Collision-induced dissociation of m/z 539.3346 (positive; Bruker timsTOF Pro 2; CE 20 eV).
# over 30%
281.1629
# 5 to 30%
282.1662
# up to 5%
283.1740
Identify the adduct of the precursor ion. [2M+Na]+. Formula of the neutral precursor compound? C16H22N2O. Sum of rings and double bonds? 7.
